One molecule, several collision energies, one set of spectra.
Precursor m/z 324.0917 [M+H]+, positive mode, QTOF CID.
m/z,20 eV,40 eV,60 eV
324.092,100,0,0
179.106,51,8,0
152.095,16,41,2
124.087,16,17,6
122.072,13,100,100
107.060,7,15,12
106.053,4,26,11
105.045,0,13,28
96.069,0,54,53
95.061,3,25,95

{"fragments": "124.087 C6H10N3+, 107.060 C6H7N2+, 96.069 C5H8N2+", "formula": "C15H15ClFN3O2", "smiles": "CC(Oc1ccc(F)cc1Cl)C(=O)N1CCc2[nH]ncc2C1"}
